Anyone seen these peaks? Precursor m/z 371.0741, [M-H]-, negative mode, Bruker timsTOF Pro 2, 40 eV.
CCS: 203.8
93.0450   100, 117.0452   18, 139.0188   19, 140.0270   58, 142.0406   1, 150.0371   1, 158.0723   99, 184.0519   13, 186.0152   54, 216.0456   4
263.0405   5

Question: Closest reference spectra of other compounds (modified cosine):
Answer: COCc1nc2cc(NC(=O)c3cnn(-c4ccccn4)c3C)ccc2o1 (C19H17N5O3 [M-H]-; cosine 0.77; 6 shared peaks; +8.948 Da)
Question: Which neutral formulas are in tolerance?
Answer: C18H17ClN4OS (+0.6 ppm), C23H16O3S (-1.7 ppm), C11H16N8O3S2 (+7.3 ppm), C18H22ClFOS2 (+7.8 ppm), C14H20Cl2F6 (-8.7 ppm); 160 CHNOPSFCl formulas within 10 ppm
Question: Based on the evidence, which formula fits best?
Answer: C18H17ClN4OS
Question: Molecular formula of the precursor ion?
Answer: C18H16ClN4OS-
Question: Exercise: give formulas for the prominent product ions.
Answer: 158.0723 C9H8N3-, 140.0270 C7H7ClN-, 93.0450 C5H5N2-
Question: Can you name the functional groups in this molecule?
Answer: amide; thioether; benzene ring; pyridine; pyrazole; aryl chloride
Question: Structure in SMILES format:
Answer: CSCc1cc(NC(=O)c2cnn(-c3ccccn3)c2C)ccc1Cl
Question: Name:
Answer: N-{4-chloro-3-[(methylsulfanyl)methyl]phenyl}-5-methyl-1-(pyridin-2-yl)-1H-pyrazole-4-carboxamide
